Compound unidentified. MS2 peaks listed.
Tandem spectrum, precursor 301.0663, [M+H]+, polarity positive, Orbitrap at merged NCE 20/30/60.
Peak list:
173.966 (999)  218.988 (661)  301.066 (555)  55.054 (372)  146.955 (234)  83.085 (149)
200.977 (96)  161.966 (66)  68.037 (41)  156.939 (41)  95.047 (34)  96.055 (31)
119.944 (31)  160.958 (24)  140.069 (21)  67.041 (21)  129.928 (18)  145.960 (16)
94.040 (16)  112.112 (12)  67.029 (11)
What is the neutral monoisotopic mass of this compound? 300.0586
Proposed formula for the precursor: C11H18BrN4O+
Which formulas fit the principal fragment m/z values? 218.988 C5H8BrN4O+; 200.977 C5H6BrN4+; 173.966 C4H5BrN3+; 161.966 C3H5BrN3+; 156.939 C4H2BrN2+; 146.955 C3H4BrN2+; 83.085 C6H11+; 55.054 C4H7+
Annotate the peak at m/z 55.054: C4H7+
Which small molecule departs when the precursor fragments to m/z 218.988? C6H10
Formula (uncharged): C11H17BrN4O
Rings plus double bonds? 5
Identify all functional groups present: amide; aniline nitrogen; pyrazole; aryl bromide
Output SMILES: Nc1nn(CC(=O)NC2CCCCC2)cc1Br
